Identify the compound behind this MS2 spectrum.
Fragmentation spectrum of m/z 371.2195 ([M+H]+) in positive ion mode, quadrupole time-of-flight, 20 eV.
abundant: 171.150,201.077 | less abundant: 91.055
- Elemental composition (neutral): C19H26N6O2
- SMILES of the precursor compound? O=C(Nc1cn(Cc2ccccc2)nn1)N1CCN(CC2CCOC2)CC1
- Name: N-(1-benzyl-1H-1,2,3-triazol-4-yl)-4-[(oxolan-3-yl)methyl]piperazine-1-carboxamide
